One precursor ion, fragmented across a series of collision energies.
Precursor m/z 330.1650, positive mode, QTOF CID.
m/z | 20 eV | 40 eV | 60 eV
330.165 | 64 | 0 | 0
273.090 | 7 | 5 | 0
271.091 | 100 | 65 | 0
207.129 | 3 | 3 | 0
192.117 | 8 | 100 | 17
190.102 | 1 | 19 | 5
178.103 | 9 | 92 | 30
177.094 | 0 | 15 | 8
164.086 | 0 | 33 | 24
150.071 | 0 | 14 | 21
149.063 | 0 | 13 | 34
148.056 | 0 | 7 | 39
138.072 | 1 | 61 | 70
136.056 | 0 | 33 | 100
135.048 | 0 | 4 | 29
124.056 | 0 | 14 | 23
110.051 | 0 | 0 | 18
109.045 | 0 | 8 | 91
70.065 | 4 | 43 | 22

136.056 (C8H7FN+) becomes the base peak at high energy, while 271.091 (C12H16FN2O2S+) holds that role at low energy.
{"adduct": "[M+H]+", "fragments": "271.091 C12H16FN2O2S+, 192.117 C7H18N3OS+, 190.102 C12H13FN+, 178.103 C11H13FN+, 164.086 C10H11FN+, 150.071 C9H9FN+, 148.056 C9H7FN+, 138.072 C8H9FN+", "formula": "C15H24FN3O2S", "smiles": "Cc1cc(F)ccc1N1CCCC(NS(=O)(=O)NC(C)C)C1"}
